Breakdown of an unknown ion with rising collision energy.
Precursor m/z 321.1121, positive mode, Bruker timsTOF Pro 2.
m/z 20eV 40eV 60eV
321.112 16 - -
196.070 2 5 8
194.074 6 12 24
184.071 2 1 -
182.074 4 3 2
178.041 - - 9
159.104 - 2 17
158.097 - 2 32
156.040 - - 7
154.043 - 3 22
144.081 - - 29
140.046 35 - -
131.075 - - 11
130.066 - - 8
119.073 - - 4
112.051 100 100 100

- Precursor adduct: [M+H]+
- Fragment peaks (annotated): 194.074 C11H13ClN+; 159.104 C11H13N+; 158.097 C11H12N+; 154.043 C8H9ClN+; 144.081 C10H10N+; 131.075 C9H9N+; 112.051 C4H6N3O+
- Formula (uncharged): C15H17ClN4O2
- Suggested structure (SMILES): Cc1ccc(Cl)c2c1CCCN2C(=O)Cn1ncn(C)c1=O
